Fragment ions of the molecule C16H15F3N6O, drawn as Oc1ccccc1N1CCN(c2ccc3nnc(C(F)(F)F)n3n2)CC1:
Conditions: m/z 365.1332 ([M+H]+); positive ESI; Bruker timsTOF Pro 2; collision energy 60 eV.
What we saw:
# 5 to 30%
117.0583, 134.0609 [C8H8NO+]
# over 30%
80.0505, 91.0552, 92.0510, 94.0424, 109.0530, 118.0657, 120.0452 [C7H6NO+], 136.0770 [C8H10NO+], 141.0271, 210.0592
Collision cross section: 183.6
